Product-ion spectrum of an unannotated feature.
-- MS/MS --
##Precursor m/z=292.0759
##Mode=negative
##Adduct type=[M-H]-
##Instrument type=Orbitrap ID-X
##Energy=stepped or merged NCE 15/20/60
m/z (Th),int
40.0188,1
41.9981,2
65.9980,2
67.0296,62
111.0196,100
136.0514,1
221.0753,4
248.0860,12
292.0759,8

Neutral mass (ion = [M-H]-): 292.0759 + 1.0073 = 293.0832 Da.
5 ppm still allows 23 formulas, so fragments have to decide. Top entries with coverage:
C13H15N3O3S -0.8 ppm, 64%
C10H13F2N3O5 +2.9 ppm, 55%
C10H16FN3O4S -4.7 ppm, 55%
Preferred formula C13H15N3O3S -- -0.8 ppm, RDBE 8, strongest fragment support.
Annotated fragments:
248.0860 C12H14N3OS-, loss of carbon dioxide (CO2)
111.0196 C4H3N2O2-, loss of C9H11NOS
67.0296 C3H3N2-, loss of C10H11NO3S
The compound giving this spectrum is 1-{2-[(5-ethylthiophen-2-yl)formamido]ethyl}-1H-imidazole-4-carboxylic acid, C13H15N3O3S, SMILES CCc1ccc(C(=O)NCCn2cnc(C(=O)O)c2)s1.
